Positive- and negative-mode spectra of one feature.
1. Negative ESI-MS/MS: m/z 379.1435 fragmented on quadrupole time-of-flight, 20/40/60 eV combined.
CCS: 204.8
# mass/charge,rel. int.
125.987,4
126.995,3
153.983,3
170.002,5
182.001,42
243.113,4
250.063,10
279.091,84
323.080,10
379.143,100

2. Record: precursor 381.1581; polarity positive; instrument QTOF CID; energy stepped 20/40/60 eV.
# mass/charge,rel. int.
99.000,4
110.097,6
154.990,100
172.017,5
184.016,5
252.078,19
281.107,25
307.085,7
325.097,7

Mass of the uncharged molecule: 380.1508 from 379.1435 as [M-H]-; 380.1508 from 381.1581 as [M+H]+.
{"formula": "C19H25ClN2O4", "fragments": "from the [M-H]- precursor, 323.080 C15H16ClN2O4-; 279.091 C14H16ClN2O2-; 250.063 C13H13ClNO2-; 182.001 C8H5ClNO2-; 170.002 C7H5ClNO2-", "smiles": "C(C)(C)(C)OC(=O)N1CCC2(CC1)CCN2C(=O)c1ccc(O)c(Cl)c1", "name": "tert-butyl 1-(3-chloro-4-hydroxybenzoyl)-1,7-diazaspiro[3.5]nonane-7-carboxylate"}
